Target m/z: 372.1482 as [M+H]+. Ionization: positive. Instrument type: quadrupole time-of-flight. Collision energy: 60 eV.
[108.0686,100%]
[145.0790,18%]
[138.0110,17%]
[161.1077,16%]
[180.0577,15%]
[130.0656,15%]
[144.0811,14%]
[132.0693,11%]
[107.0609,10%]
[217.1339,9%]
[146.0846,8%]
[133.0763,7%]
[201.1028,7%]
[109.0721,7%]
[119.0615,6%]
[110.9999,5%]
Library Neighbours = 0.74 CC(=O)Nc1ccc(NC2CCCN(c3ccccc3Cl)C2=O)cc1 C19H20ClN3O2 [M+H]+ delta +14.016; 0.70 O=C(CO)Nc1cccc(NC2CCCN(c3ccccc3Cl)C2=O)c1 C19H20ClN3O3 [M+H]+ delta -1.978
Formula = C20H22ClN3O2
Groups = amide; lactam; aniline nitrogen; benzene ring; aryl chloride
Smiles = CCC(=O)Nc1ccc(NC2CCCN(c3ccccc3Cl)C2=O)cc1
Name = N-(4-{[1-(2-chlorophenyl)-2-oxopiperidin-3-yl]amino}phenyl)propanamide
